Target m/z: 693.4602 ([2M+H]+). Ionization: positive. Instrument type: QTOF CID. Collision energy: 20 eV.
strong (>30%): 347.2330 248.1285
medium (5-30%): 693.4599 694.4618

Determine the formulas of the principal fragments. 347.2330 C20H31N2O3+, 248.1285 C14H18NO3+. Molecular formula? C20H30N2O3. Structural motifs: amide, methoxy, secondary amine, benzene ring, pyrrolidine. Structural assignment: COc1cc(CNC2CCCCC2)ccc1OCC(=O)N1CCCC1. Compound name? 2-{4-[(cyclohexylamino)methyl]-2-methoxyphenoxy}-1-(pyrrolidin-1-yl)ethan-1-one.
